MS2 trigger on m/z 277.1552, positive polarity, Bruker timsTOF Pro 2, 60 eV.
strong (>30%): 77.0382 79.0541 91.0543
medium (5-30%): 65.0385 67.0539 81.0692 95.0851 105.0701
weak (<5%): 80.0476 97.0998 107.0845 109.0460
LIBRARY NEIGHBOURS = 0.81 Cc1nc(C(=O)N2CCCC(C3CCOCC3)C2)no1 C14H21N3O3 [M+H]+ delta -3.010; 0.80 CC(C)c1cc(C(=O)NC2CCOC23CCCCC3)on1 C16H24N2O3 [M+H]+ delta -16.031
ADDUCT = [M+H]+
FORMULA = C15H20N2O3
SMILES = O=C(NC1CCOC12CCCC2)c1cc(C2CC2)no1
